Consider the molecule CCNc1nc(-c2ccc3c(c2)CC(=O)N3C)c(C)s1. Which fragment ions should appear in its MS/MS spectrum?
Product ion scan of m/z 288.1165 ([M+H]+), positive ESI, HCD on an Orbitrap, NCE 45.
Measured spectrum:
large:
259.0772 [C13H13N3OS+]	288.1167 [C15H18N3OS+]
medium:
61.0104	62.0182	185.0834	203.0398	218.0630	226.0974	258.0697 [C13H12N3OS+]	260.0851 [C13H14N3OS+]
